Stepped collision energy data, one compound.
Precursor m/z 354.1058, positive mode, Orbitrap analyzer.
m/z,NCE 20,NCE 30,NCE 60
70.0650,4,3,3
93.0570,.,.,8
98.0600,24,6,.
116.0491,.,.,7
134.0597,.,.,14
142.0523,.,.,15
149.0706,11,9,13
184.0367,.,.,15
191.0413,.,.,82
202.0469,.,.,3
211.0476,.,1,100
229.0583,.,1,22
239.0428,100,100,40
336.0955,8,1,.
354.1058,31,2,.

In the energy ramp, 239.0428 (C11H6F3N2O+) starts as the base peak and 211.0476 (C10H6F3N2+) ends as it.
adduct: [M+H]+
fragments: 239.0428 C11H6F3N2O+, 211.0476 C10H6F3N2+, 191.0413 C10H5F2N2+, 142.0523 C9H6N2+, 134.0597 C8H8NO+, 98.0600 C5H8NO+
formula: C16H14F3N3O3
smiles: O=C(O)C1CCN(C(=O)c2cccc(-n3ccc(C(F)(F)F)n3)c2)C1
